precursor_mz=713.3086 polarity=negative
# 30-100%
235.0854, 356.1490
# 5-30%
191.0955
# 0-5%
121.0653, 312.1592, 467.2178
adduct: [2M-H]-
neutral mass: 357.1576
formula: C20H23NO5
precursor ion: C40H45N2O10-
fragments: 356.1490 C20H22NO5-, 312.1592 C19H22NO3-, 191.0955 C11H13NO2-
groups: carboxylic acid; amide; benzene ring; piperidine; furan
smiles: Cc1ccc(OCc2ccc(C(=O)N3CCCC(C(=O)O)C3)o2)c(C)c1
name: 1-{5-[(2,4-dimethylphenoxy)methyl]furan-2-carbonyl}piperidine-3-carboxylic acid
instrument: Bruker timsTOF Pro 2
collision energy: 20/40/60 eV combined
ccs: 259.9
